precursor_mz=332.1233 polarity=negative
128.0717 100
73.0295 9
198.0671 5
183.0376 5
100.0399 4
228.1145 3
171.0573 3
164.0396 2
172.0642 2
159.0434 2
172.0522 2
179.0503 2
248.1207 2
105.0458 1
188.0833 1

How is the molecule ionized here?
[M-H]-
If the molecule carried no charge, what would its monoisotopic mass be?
333.1300
MolecularFormula:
C14H18F3N3O3
Composition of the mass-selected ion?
C14H17F3N3O3-
Major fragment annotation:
228.1145 C13H14N3O-, 183.0376 C8H5F2N2O-, 128.0717 C6H10NO2-, 100.0399 C4H6NO2-, 73.0295 C3H5O2-
Double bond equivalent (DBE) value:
6
Any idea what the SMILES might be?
CC(C(=O)O)N(C(=O)CC(c1nccn1C)C(F)(F)F)C1CC1
Which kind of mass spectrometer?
Bruker timsTOF Pro 2
Energy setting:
40 eV
Collision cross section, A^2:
167.7
